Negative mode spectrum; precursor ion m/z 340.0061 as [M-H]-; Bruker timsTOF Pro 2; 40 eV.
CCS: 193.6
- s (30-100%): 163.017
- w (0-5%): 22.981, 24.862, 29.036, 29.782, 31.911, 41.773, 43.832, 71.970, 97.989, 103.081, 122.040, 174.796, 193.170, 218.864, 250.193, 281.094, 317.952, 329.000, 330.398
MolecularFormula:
C14H12ClNO5S
Connectivity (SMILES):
CS(=O)Cc1cc(NC(=O)c2cc(C(=O)O)co2)ccc1Cl
Structure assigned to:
5-{[4-chloro-3-(methanesulfinylmethyl)phenyl]carbamoyl}furan-3-carboxylic acid
